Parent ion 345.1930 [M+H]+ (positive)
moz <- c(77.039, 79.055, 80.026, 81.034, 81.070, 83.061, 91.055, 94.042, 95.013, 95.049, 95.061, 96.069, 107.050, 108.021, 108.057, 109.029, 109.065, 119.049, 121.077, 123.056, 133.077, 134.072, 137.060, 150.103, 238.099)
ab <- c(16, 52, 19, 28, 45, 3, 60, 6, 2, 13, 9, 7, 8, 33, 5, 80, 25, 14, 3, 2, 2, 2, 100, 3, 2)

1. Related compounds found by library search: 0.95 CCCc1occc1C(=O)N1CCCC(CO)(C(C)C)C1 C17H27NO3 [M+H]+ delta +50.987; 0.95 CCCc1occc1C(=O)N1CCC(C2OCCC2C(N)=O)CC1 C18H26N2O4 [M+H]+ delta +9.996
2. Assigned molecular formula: C18H24N4O3
3. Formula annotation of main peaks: 137.060 C8H9O2+; 109.029 C6H5O2+; 91.055 C7H7+
4. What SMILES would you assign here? c1(C2C(NC(=O)c3ccoc3CCC)CCC(=O)N2C)ccnn1C
5. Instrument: Bruker timsTOF Pro 2
6. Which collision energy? 60 eV
7. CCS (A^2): 184.7
